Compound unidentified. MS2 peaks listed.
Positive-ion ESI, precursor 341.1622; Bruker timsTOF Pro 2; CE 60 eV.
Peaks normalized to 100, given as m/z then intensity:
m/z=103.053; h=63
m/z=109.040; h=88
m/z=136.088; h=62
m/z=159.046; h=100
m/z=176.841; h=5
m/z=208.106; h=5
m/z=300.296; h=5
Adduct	[M+H]+
Neutral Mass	340.1535
Precursor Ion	C18H21N4O3+
Fragments	159.046 C10H7O2+, 136.088 C7H10N3+, 109.040 C5H5N2O+, 103.053 C8H7+
Formula	C18H20N4O3
Rdbe	11
Groups	amide; alcohol; benzene ring; piperidine; furan
Smiles	Cc1ccc2oc(C(=O)N3CCC(O)(Cn4ccnn4)CC3)cc2c1
